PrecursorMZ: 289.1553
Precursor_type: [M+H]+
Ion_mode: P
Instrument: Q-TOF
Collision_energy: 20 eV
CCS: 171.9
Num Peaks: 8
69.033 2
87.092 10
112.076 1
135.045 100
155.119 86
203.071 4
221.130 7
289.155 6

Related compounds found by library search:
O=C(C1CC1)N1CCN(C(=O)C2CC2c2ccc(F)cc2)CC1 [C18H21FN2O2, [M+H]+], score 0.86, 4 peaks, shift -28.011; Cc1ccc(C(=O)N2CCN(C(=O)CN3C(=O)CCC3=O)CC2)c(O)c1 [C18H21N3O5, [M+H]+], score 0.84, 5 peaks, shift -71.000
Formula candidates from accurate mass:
C9H20N8OS (-0.2 ppm), C16H20N2O3 (+2.2 ppm), C14H25O4P (-3.5 ppm), C10H21N6O2P (+5.8 ppm), C16H23ClF2 (+8.3 ppm); 20 CHNOPSFCl formulas within 10 ppm
Give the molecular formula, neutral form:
C16H20N2O3
Annotated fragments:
221.130 C12H17N2O2+; 155.119 C8H15N2O+; 135.045 C8H7O2+; 87.092 C4H11N2+
Which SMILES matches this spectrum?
Cc1ccc(O)c(C(=O)N2CCN(C(=O)C3CC3)CC2)c1
